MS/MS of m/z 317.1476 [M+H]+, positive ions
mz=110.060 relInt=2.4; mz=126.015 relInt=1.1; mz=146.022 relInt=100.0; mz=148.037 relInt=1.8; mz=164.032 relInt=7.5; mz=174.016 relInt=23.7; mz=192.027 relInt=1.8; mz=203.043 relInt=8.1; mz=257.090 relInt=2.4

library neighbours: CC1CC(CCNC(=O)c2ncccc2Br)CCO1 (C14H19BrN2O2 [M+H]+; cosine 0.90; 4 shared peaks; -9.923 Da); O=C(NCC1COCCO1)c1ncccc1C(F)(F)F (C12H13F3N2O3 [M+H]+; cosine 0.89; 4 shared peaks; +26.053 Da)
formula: C15H19F3N2O2
smiles: CC(C)OC1CCN(C(=O)c2ccc(C(F)(F)F)cn2)CC1
instrument: Bruker timsTOF Pro 2
collision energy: 40 eV
ccs: 170.4
